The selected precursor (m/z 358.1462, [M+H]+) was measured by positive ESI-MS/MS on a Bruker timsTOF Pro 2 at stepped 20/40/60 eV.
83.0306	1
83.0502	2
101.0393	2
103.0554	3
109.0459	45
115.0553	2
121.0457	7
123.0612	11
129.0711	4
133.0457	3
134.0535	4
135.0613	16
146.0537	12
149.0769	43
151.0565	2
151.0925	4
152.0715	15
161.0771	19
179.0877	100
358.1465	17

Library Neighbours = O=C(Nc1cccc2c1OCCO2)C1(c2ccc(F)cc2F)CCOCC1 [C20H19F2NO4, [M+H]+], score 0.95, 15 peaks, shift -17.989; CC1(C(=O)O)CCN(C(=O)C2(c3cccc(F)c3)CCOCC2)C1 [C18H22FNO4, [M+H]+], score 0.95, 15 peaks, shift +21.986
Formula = C20H20FNO4
Fragments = 179.0877 C11H12FO+, 161.0771 C11H10F+, 149.0769 C10H10F+, 146.0537 C10H7F+, 135.0613 C9H8F+, 123.0612 C8H8F+, 121.0457 C8H6F+, 109.0459 C7H6F+
Smiles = O=C(Nc1cccc2c1OCCO2)C1(c2cccc(F)c2)CCOCC1
